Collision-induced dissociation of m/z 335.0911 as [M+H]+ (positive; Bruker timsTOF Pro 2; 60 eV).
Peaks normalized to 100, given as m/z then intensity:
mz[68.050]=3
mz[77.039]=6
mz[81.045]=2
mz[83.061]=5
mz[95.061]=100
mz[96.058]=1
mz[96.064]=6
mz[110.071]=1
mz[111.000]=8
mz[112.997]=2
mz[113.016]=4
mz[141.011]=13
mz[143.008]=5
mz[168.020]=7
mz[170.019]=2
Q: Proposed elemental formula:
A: C15H15ClN4O3
Q: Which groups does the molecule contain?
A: amide, lactam, benzene ring, pyrazole, aryl chloride
Q: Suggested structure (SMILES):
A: Cn1nccc1CNC(=O)CN1C(=O)COc2ccc(Cl)cc21
